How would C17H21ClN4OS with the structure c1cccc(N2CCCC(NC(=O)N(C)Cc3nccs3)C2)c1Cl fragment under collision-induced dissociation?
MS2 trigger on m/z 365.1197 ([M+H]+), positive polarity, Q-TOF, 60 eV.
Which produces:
**30-100%** 86.0059 [C3H4NS+],138.0111 [C7H5ClN+],194.0739 [C11H13ClN+],166.0423 [C9H9ClN+]
**5-30%** 98.0061 [C4H4NS+],140.0265 [C7H7ClN+]
Ion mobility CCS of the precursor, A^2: 181.2
